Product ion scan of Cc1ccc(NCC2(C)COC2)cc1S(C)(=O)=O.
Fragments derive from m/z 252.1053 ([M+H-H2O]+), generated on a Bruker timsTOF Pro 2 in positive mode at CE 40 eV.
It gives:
**> 30 %** 130.066	144.080 [C10H10N+]	158.097 [C11H12N+]	172.114 [C12H14N+]
**5–30 %** 143.079
